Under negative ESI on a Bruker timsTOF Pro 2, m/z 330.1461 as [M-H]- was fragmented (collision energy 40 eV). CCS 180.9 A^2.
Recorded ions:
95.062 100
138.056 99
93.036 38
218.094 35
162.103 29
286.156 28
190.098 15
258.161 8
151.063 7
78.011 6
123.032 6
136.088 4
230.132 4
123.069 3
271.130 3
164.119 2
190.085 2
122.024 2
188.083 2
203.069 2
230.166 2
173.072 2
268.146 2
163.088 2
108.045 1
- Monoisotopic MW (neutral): 331.1532
- Formula, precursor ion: C17H20N3O4-
- Which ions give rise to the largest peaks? 138.056 C7H8NO2-, 95.062 C5H7N2-, 93.036 C6H5O-
- What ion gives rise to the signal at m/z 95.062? C5H7N2-
- what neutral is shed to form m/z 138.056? C10H12N2O2
- Empirical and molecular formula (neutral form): C17H21N3O4
- Determine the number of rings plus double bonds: 9
- What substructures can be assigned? carboxylic acid; amide; pyrrolidine; furan; pyrazole
- Give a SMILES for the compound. c1(C(=O)N2CCCC2c2cnn(C)c2C)cc(C(=O)O)c(CC)o1
- Proper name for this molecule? 5-[2-(1,5-dimethyl-1H-pyrazol-4-yl)pyrrolidine-1-carbonyl]-2-ethylfuran-3-carboxylic acid
